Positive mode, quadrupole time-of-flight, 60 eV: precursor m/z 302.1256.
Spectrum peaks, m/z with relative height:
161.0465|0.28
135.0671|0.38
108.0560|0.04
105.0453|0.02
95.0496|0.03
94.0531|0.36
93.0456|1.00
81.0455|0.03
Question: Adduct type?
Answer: [M+H]+
Question: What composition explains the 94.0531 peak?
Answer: C5H6N2+
Question: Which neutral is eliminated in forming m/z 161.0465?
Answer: C7H11NO2
Question: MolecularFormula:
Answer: C14H15N5O3
Question: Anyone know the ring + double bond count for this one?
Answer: 10
Question: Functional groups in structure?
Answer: methoxy, urea, pyridine, furan
Question: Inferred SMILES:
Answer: COCC(NC(=O)Nc1nnc2ccccn12)c1ccco1
